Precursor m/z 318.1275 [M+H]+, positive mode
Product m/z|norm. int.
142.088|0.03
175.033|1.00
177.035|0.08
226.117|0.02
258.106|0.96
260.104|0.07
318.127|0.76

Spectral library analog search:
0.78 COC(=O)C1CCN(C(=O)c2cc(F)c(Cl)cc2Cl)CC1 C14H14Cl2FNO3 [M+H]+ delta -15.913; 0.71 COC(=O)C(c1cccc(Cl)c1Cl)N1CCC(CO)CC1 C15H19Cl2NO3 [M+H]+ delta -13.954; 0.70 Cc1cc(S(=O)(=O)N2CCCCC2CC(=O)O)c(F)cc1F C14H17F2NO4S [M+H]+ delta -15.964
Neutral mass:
317.1198
Formula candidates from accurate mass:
C16H19N3O2S (+1.3 ppm), C13H18ClF2N5 (-5.2 ppm), C14H18F3N3S (+9.1 ppm), C13H23N3O2S2 (-9.3 ppm); 47 CHNOPSFCl formulas within 10 ppm
Neutral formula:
C16H19N3O2S
Which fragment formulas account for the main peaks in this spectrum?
258.106 C14H16N3S+, 175.033 C9H7N2S+, 142.088 C7H12NO2+
Structure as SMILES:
COC(=O)C1CCCCN1Cc1csc(-c2ccccn2)n1
What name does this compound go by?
methyl (2R)-1-{[2-(pyridin-2-yl)-1,3-thiazol-4-yl]methyl}piperidine-2-carboxylate
Instrument:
Bruker timsTOF Pro 2
CE:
20 eV
Collision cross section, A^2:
173.5
